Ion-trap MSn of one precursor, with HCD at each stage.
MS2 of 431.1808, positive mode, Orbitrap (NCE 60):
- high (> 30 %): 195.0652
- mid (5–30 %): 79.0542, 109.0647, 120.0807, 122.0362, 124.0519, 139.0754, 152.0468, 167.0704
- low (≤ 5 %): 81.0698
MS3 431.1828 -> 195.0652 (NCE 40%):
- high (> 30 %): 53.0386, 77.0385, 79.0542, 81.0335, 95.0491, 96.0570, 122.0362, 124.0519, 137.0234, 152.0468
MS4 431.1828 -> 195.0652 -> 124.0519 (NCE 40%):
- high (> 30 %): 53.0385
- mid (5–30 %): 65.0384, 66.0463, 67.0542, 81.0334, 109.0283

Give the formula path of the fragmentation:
C22H27N2O7+ -(C12H16N2O3)-> C10H11O4+ -(C3H3O2)-> C7H8O2+
Determine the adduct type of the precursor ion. [M+H]+. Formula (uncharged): C22H26N2O7. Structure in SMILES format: c1c(C(=O)NCCC(=O)NC(Cc2ccccc2)C(=O)O)cc(OC)c(OC)c1OC.
